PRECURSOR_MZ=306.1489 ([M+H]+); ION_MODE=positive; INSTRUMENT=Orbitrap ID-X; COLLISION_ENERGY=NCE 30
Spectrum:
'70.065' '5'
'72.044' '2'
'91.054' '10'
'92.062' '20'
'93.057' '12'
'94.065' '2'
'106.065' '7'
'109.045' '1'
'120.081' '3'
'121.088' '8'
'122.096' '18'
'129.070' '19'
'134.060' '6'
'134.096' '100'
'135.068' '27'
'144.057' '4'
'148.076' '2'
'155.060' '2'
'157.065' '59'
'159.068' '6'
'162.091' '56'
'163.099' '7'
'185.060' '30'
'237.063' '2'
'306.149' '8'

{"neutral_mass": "305.1416", "precursor_ion": "C20H20NO2+", "fragments": "162.091 C10H12NO+; 157.065 C11H9O+; 134.096 C9H12N+", "formula": "C20H19NO2", "rdbe": "12", "groups": "amide, benzene ring", "smiles": "CCN(C(=O)COc1ccc2ccccc2c1)c1ccccc1"}
